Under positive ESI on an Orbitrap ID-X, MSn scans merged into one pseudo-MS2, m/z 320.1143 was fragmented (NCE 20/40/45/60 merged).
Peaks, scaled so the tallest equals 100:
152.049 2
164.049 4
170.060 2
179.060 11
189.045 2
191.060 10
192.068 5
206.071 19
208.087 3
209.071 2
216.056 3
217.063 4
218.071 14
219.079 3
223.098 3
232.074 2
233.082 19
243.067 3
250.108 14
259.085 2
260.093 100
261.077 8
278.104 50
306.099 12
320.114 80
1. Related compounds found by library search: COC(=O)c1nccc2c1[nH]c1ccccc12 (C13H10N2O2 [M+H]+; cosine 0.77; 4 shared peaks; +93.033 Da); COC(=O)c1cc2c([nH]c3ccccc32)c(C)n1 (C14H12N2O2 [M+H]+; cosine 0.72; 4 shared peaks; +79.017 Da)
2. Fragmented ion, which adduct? [M+H]+
3. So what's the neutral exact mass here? 319.1069
4. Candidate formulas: C17H13N5O2 (+0.3 ppm), C9H14F5N5O2 (+0.8 ppm), C17H21NOS2 (+1.8 ppm), C8H22ClN5O4S (-3.4 ppm); 26 CHNOPSFCl formulas within 5 ppm
5. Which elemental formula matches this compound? C17H13N5O2
6. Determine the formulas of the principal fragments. 306.099 C16H12N5O2+; 278.104 C15H12N5O+; 261.077 C15H9N4O+; 260.093 C15H10N5+; 179.060 C12H7N2+
7. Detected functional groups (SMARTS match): ester; methoxy; benzene ring; pyridine; indole; pyrimidine
8. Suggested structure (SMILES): COC(=O)c1cc2c([nH]c3ccccc32)c(-c2ccnc(N)n2)n1
